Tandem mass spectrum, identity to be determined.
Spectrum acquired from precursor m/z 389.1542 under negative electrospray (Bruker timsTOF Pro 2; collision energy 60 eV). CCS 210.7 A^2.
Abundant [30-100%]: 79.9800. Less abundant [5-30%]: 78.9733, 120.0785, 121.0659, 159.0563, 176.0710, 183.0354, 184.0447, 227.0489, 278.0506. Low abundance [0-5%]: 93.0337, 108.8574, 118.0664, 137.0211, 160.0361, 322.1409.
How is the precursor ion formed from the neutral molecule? [M-H]-
Monoisotopic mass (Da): 390.1613
Which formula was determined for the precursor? C20H25N2O4S-
Annotate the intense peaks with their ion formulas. 184.0447 C8H10NO2S-; 183.0354 C8H9NO2S-; 121.0659 C8H9O-; 79.9800 H2NO2S-; 78.9733 HNO2S-
Peak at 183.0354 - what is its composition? C8H9NO2S-
The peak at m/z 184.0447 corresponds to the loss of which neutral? C12H15NO2
Which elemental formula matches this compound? C20H26N2O4S
From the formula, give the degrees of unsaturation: 9
Predicted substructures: amide; sulfonamide; benzene ring; furan
Resolved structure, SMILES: N1(C(=O)c2cc(S(N)(=O)=O)cc(C)c2C)CCCCCC1c1ccc(C)o1
